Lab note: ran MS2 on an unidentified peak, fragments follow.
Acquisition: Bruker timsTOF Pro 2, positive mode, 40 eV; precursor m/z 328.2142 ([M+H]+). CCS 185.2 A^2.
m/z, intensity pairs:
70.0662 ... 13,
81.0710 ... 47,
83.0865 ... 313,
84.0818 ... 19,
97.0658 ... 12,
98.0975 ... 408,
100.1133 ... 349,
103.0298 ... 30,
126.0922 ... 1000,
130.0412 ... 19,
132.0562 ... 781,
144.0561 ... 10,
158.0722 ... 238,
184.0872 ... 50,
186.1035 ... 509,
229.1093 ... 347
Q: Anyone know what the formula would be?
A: C18H25N5O
Q: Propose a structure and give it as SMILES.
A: N#Cc1ccc(N2CCC(NC(=O)N3CCCCCC3)CC2)nc1
